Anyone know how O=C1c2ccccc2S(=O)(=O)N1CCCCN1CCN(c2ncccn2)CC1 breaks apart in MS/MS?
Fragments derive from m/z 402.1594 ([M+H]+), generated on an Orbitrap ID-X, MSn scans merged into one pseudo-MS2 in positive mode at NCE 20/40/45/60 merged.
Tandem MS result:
80.0493  11
95.0603  11
97.0395  18
122.0711  100
148.0868  12
184.0064  11
196.0062  20
402.1590  85
